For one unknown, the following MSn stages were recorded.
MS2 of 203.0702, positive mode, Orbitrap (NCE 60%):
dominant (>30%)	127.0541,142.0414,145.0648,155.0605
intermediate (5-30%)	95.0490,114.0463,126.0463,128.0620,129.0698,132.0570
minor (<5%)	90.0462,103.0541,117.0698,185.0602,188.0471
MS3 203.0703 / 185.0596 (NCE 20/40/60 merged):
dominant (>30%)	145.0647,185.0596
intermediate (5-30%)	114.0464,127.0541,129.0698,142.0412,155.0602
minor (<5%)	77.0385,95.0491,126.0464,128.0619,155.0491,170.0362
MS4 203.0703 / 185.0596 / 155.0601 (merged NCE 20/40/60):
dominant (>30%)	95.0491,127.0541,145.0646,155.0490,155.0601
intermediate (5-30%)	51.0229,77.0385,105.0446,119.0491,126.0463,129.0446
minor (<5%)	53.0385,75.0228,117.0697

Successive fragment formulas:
C12H11O3+, minus H2O gives C12H9O2+
1. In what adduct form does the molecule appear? [M+H]+
2. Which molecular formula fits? C12H10O3
3. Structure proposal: COc1cc2ccccc2cc1C(=O)O
4. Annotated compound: 3-Methoxy-2-naphthoic acid
